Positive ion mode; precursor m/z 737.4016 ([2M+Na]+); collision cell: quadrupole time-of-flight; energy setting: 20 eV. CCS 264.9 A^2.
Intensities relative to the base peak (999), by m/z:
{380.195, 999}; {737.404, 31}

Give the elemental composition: C20H27N3O3.
